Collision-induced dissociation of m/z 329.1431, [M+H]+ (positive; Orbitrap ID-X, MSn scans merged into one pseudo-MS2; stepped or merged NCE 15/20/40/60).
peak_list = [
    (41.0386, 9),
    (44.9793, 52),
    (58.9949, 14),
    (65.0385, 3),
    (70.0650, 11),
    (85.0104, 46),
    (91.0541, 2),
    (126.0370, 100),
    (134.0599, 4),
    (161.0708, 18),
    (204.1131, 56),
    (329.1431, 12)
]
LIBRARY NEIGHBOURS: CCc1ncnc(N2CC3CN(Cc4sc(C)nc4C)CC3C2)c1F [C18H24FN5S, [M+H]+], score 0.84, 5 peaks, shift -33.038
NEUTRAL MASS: 328.1358
CANDIDATE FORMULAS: C17H20N4OS (+0.1 ppm), C13H23ClF2N2O3 (-2.1 ppm), C12H24O10 (-3.4 ppm); 25 CHNOPSFCl formulas within 5 ppm
FORMULA: C17H20N4OS
SMILES: Cc1nc(C)c(CN2CCN(c3nc4ccccc4o3)CC2)s1
